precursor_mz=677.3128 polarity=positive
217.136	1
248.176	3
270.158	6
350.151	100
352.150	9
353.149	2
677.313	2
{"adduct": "[2M+Na]+", "formula": "C15H25N3O3S", "smiles": "CC(C)c1cc(C(=O)N(C)C2CCCCC2S(C)(=O)=O)n[nH]1", "instrument": "Bruker timsTOF Pro 2", "collision_energy": "stepped 20/40/60 eV", "ccs": "252.0"}
